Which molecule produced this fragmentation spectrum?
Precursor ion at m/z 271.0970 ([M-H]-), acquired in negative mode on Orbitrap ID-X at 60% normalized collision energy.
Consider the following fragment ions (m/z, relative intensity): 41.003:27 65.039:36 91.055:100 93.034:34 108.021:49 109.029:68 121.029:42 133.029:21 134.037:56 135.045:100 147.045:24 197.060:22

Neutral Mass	272.1049
Fragments	135.045 C8H7O2-, 109.029 C6H5O2-, 91.055 C7H7-
Formula	C16H16O4
Np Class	Shikimates and Phenylpropanoids > Isoflavonoids
Smiles	c1(OC)ccc(C2COc3cc(O)ccc3C2)c(O)c1
Name	(-)-Vestitol
Reported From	Glycyrrhiza uralensis, Wisteria brachybotrys, among others
